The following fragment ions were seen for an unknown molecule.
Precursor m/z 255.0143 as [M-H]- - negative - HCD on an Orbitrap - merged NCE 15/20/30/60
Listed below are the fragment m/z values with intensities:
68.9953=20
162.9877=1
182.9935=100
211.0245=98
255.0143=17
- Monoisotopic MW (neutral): 256.0226
- What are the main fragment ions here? 211.0245 C7H7ClF3N2-, 182.9935 C5H3ClF3N2-, 68.9953 CF3-
- The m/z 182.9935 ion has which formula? C5H3ClF3N2-
- What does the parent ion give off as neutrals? CO2 (carbon dioxide) to 211.0245
- Write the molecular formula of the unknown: C8H8ClF3N2O2
- Functional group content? carboxylic acid, pyrazole, trifluoromethyl, aryl chloride
- Structure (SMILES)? Cc1c(Cl)c(C(F)(F)F)nn1C(C)C(=O)O
